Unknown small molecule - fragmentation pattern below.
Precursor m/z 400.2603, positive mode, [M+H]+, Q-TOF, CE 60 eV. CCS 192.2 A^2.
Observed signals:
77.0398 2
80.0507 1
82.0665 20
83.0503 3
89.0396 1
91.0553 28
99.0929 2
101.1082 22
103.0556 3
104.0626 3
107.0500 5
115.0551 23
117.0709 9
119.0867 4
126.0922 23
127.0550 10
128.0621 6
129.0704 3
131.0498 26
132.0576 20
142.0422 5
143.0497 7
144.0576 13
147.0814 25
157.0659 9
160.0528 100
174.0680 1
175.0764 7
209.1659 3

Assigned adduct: [M+H]+. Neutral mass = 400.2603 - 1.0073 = 399.2530 Da.
Tolerance 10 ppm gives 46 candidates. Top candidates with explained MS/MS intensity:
C16H33N9OS +0.4 ppm, 92%
C23H33N3O3 +2.1 ppm, 100%
C17H34N7O2P +4.7 ppm, 93%
C16H30FN9O2 +5.9 ppm, 93%
C23H33N3O3 accounts for the largest share of fragment intensity and is selected (+2.1 ppm, RDBE 9).
Breaking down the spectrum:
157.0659 C11H9O+, loss of C12H25N3O2
147.0814 C10H11O+, loss of C13H23N3O2
131.0498 C9H7O+, loss of C14H27N3O2
127.0550 C10H7+, loss of C13H27N3O3
126.0922 C7H12NO+, loss of C16H22N2O2
115.0551 C9H7+, loss of C14H27N3O3
101.1082 C5H13N2+, loss of C18H21NO3
91.0553 C7H7+, loss of C16H27N3O3; benzyl/tropylium
82.0665 C5H8N+, loss of C18H26N2O3
Bond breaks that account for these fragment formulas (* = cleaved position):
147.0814 *C1CC1c1ccccc1OC
131.0498 *Oc1ccccc1C1CC1*
115.0551 *c1ccccc1C1CC1*
101.1082 *N1CCN(C)CC1
Note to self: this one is COc1ccccc1C1CC1C(=O)N1CCC(CC(=O)N2CCN(C)CC2)CC1, C23H33N3O3.
